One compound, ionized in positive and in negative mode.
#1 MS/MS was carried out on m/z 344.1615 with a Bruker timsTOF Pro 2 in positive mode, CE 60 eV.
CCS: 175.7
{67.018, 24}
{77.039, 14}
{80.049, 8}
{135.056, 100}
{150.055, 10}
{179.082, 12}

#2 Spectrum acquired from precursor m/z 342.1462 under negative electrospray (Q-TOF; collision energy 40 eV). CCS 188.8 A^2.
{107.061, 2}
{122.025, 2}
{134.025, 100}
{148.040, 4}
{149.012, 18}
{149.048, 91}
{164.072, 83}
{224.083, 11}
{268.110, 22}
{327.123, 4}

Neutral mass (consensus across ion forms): 343.1542 from 344.1615 as [M+H]+; 343.1535 from 342.1462 as [M-H]-
Molecular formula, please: C18H21N3O4. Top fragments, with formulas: from the [M-H]- precursor, 268.110 C15H14N3O2-, 224.083 C13H10N3O-, 164.072 C9H10NO2-, 149.048 C8H7NO2-, 134.025 C7H4NO2-. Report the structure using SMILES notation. COc1ccc2c(c1)OCCN2C(=O)c1n[nH]c2c1CC(C)OC2C.
